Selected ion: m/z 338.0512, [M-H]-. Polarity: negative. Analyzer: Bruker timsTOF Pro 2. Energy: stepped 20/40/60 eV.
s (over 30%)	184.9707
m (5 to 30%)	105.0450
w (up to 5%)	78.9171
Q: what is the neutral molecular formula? C14H18BrN3O2. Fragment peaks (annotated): 184.9707 C6H6BrN2-, 105.0450 C6H5N2-, 78.9171 Br-. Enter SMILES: Cc1nccc(NC(=O)NC2CCOC2C2CC2)c1Br.
